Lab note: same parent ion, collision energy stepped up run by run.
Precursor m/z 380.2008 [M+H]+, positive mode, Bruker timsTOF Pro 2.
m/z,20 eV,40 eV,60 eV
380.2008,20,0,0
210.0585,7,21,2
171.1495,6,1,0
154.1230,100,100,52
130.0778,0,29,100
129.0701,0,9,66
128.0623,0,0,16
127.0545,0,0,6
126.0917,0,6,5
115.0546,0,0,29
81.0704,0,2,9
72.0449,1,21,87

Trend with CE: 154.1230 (C9H16NO+) dominant early, 130.0778 (C10H10+) dominant late.
{"formula": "C19H29N3O3S", "smiles": "CN(C)C(=O)C1CCCC(NC2CCCc3ccc(S(N)(=O)=O)cc32)C1", "name": "N,N-dimethyl-3-[(7-sulfamoyl-1,2,3,4-tetrahydronaphthalen-1-yl)amino]cyclohexane-1-carboxamide"}
